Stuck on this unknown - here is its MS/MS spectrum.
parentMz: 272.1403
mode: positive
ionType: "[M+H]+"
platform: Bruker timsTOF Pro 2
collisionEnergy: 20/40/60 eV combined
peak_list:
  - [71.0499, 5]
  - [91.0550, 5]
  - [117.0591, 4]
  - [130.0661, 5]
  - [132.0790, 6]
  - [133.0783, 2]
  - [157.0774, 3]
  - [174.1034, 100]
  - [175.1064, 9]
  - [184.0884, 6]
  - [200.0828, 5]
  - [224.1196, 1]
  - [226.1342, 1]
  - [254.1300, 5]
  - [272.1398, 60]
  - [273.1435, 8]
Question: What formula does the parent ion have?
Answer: C15H18N3O2+
Question: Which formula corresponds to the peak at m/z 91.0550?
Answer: C7H7+
Question: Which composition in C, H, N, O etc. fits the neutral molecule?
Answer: C15H17N3O2
Question: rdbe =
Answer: 9
Question: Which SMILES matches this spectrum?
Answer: Cc1ccccc1-c1cc(NC(=O)C2CCCO2)[nH]n1
Question: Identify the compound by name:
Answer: N-[3-(2-methylphenyl)-1H-pyrazol-5-yl]oxolane-2-carboxamide
